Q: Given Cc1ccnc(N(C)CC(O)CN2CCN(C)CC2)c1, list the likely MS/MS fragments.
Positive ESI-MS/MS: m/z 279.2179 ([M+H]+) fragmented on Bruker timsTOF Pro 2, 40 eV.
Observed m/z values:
MAJOR, above 30% of base peak: m/z 135.0921 [C8H11N2+] 179.1188 [C10H15N2O+]
MODERATE, 5-30%: m/z 92.0499 [C6H6N+] 113.1079 [C6H13N2+] 149.1076 [C9H13N2+] 161.1078 [C10H13N2+]
MINOR, below 5%: m/z 94.0655 [C6H8N+] 147.0918 [C9H11N2+]
